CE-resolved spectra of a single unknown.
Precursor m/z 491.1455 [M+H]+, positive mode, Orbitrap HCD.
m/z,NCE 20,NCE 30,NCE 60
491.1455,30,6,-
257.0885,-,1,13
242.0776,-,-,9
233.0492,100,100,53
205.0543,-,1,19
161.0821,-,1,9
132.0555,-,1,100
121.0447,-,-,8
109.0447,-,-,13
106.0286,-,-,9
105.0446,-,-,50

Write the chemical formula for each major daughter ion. 257.0885 C15H11F2N2+; 233.0492 C10H9N4OS+; 205.0543 C9H9N4S+; 109.0447 C7H6F+
Formula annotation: C25H20F2N6OS
Annotation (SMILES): Cn1c(SCC(=O)N2N=C(c3ccc(F)cc3)CC2c2ccc(F)cc2)nnc1-c1ccncc1
